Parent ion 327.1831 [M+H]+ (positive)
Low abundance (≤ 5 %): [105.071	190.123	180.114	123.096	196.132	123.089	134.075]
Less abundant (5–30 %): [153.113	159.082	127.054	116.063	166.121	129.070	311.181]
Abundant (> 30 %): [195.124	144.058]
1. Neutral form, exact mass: 326.1743
2. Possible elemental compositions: C18H22N4O2 (+4.7 ppm), C17H26O6 (+8.8 ppm), C11H19FN10O (+9.5 ppm); 32 CHNOPSFCl formulas within 10 ppm
3. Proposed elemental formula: C18H22N4O2
4. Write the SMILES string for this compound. Cc1cccc(CNC(=O)Nc2cccnc2N2CCOCC2)c1
5. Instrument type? Bruker timsTOF Pro 2
6. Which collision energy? stepped 20/40/60 eV
7. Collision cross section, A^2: 175.3
